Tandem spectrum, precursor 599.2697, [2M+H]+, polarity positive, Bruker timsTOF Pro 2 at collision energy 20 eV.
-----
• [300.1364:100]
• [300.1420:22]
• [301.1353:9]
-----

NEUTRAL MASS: 299.1304
FORMULA: C13H21N3O3S
